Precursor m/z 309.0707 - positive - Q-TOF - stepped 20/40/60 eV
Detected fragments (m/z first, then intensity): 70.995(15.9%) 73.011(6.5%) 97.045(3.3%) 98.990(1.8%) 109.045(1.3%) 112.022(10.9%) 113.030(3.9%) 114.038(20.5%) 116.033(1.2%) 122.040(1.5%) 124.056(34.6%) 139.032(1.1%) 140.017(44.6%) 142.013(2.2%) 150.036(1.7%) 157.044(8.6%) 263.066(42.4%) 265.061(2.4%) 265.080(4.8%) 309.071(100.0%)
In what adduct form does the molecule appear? [M+H]+. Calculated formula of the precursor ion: C14H14FN2O3S+. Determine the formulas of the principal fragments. 265.080 C13H14FN2OS+; 263.066 C13H12FN2OS+; 124.056 C7H7FN+; 114.038 C5H8NS+; 112.022 C5H6NS+. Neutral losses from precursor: CO2 (carbon dioxide) to 265.080; CH2O2 (formic acid (or H2O + CO)) to 263.066. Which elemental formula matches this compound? C14H13FN2O3S. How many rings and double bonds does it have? 9. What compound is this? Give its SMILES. Cc1nc(C)c(C(=O)NC(C(=O)O)c2ccccc2F)s1.
